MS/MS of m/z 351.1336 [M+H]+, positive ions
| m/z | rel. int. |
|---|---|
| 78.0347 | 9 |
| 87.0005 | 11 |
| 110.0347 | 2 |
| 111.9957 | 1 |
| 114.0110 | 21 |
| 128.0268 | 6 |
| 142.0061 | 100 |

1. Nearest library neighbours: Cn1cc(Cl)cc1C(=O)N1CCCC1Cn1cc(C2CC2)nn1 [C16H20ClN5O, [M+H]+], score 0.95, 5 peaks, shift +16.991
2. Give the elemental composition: C15H19ClN6O2
3. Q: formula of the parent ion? C15H20ClN6O2+
4. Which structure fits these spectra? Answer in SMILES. Cn1cc(Cl)cc1C(=O)N1CCC(n2cnc(C(N)=O)c2N)CC1
5. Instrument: Bruker timsTOF Pro 2
6. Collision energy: 60 eV
7. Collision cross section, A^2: 191.4
